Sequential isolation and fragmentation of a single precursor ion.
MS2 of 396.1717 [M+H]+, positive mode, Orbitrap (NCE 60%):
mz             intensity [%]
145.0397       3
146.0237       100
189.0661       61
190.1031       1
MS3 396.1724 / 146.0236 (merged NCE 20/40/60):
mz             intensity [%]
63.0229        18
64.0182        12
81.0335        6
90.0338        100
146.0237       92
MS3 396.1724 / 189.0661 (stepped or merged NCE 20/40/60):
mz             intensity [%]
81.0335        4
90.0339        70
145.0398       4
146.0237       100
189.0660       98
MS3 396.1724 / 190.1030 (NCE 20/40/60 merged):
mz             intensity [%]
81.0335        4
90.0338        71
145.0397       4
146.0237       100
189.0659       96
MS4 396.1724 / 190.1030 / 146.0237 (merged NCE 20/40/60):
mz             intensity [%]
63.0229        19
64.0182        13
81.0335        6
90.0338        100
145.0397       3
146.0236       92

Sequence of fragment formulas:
C22H23FN3O3+, minus C14H19FN2O gives C8H4NO2+
C22H23FN3O3+, minus C12H14FNO gives C10H9N2O2+
C22H23FN3O3+, minus C10H10N2O3 gives C12H13FN+
Formula: C22H22FN3O3
Name: Ketanserin
Smiles: O=C(c1ccc(F)cc1)C1CCN(CCn2c(=O)[nH]c3ccccc3c2=O)CC1
